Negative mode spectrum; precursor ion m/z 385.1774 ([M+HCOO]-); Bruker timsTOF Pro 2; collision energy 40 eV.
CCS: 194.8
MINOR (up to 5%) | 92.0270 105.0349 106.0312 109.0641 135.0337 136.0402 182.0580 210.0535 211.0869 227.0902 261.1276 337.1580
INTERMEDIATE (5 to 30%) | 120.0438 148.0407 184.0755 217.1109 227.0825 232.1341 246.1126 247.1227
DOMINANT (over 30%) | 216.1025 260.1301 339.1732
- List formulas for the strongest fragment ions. 339.1732 C20H23N2O3-; 260.1301 C15H18NO3-; 216.1025 C13H14NO2-
- Predicted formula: C20H24N2O3
- Which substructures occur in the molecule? amide, alcohol, benzene ring, pyridine
- SMILES: O=C(NC1CCCCC1CO)c1cccc(OCc2cccnc2)c1
- Title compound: N-[2-(hydroxymethyl)cyclohexyl]-3-[(pyridin-3-yl)methoxy]benzamide
